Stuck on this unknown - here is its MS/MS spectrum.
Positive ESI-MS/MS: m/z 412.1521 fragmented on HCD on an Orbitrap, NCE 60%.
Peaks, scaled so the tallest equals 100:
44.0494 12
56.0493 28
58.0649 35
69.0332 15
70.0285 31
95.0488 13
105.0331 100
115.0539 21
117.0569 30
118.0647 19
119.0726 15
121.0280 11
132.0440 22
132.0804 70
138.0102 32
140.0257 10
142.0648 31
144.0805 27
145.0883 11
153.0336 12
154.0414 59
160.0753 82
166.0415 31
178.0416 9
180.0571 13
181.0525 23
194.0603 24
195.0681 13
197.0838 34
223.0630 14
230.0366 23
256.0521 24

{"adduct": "[M+H]+", "neutral_mass": "411.1462", "precursor_ion": "C21H23ClN5O2+", "fragments": "197.0838 C10H14ClN2+, 154.0414 C8H9ClN+, 138.0102 C7H5ClN+, 132.0804 C9H10N+, 58.0649 C3H8N+", "formula": "C21H22ClN5O2", "rdbe": "13", "groups": "amide; aniline nitrogen; benzene ring; piperazine; aryl chloride", "smiles": "CCC(C(=O)N1CCN(c2cccc(Cl)c2)CC1)n1nnc2ccccc2c1=O"}
